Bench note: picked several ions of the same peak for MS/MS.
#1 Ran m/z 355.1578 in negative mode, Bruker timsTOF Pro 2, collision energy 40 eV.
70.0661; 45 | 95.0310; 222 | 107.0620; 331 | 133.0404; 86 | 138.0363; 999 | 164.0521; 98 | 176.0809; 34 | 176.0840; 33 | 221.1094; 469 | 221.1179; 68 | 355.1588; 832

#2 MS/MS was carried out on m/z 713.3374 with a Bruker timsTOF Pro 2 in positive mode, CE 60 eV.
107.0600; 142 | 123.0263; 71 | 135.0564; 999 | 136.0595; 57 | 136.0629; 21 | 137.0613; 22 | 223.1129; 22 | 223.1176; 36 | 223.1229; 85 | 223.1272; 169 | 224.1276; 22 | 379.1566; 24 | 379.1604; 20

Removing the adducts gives 356.1651 from 355.1578 as [M-H]-; 356.1651 from 713.3374 as [2M+H]+.
formula	C19H21FN4O2
fragments	from the [2M+H]+ precursor, 223.1176 C10H15N4O2+, 107.0600 C6H7N2+
name	1-(3-cyclopropyl-1H-pyrazole-4-carbonyl)-4-(4-fluorobenzoyl)-1,4-diazepane
smiles	c1cc(C(=O)N2CCCN(C(=O)c3c[nH]nc3C3CC3)CC2)ccc1F
